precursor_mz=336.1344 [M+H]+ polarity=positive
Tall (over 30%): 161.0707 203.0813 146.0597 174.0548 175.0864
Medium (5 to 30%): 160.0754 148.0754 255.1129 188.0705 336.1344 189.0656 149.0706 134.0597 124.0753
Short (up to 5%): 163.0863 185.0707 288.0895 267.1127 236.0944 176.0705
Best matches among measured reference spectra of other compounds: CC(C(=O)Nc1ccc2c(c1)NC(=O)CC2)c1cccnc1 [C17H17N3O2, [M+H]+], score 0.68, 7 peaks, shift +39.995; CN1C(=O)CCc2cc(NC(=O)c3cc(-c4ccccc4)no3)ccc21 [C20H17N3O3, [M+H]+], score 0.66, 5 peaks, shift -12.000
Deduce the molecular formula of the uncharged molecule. C19H17N3O3
Fragment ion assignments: 203.0813 C11H11N2O2+; 188.0705 C11H10NO2+; 175.0864 C10H11N2O+; 174.0548 C10H8NO2+; 161.0707 C9H9N2O+; 160.0754 C10H10NO+; 148.0754 C9H10NO+; 146.0597 C9H8NO+
Q: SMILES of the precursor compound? COc1ccccc1-c1cc(CNc2nc3cc(C)ccc3o2)on1
Instrument: Orbitrap ID-X
Collision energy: NCE 30
